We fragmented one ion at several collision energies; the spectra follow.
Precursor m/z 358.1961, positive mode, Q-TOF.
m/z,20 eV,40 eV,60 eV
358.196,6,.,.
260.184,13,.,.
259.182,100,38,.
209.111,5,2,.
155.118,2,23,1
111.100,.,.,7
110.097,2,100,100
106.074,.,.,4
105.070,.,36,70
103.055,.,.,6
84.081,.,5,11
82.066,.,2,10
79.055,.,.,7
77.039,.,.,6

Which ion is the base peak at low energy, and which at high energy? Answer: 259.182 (C16H23N2O+) and 110.097 (C7H12N+), respectively.
Note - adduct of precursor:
[M+H]+
Major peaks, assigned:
259.182 C16H23N2O+, 155.118 C8H15N2O+, 110.097 C7H12N+, 105.070 C8H9+, 84.081 C5H10N+
Which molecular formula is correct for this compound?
C20H27N3OS
Give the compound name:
2-[2-(4-methyl-1,3-thiazol-2-yl)piperidin-1-yl]-N-(1-phenylethyl)propanamide
Structure, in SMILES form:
C1CCCN(C(C)C(=O)NC(C)c2ccccc2)C1c1nc(C)cs1
